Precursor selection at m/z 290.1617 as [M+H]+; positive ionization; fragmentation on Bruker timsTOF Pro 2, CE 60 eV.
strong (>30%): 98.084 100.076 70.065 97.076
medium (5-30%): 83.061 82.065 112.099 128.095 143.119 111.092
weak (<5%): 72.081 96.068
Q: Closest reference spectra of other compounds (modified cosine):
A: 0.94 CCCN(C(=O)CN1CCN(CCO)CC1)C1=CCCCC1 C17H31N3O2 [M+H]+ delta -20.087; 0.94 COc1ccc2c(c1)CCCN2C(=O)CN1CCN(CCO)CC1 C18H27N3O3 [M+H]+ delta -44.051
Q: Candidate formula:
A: C14H19N5O2
Q: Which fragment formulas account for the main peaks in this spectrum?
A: 100.076 C5H10NO+, 98.084 C5H10N2+, 97.076 C5H9N2+, 83.061 C4H7N2+, 70.065 C4H8N+
Q: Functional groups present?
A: alcohol, tertiary amine, pyridine, piperazine
Q: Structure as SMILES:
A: OCCN1CCN(Cc2nc(-c3cccnc3)no2)CC1
